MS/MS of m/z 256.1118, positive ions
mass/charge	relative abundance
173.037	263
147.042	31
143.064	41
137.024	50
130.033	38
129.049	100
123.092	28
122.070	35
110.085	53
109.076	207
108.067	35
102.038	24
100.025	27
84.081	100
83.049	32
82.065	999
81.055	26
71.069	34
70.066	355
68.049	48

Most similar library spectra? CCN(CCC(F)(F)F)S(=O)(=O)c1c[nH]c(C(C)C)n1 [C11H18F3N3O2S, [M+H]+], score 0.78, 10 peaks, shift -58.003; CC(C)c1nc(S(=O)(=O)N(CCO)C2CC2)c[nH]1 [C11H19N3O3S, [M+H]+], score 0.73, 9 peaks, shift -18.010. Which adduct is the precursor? [M+H-H2O]+. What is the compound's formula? C11H19N3O3S. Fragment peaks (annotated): 173.037 C6H9N2O2S+, 82.065 C5H8N+, 70.066 C4H8N+. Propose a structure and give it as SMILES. CC(C)c1nc(S(=O)(=O)NCC(O)C2CC2)c[nH]1. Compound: N-(2-cyclopropyl-2-hydroxyethyl)-2-(propan-2-yl)-1H-imidazole-4-sulfonamide. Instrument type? Bruker timsTOF Pro 2. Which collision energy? 40 eV. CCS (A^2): 163.4.
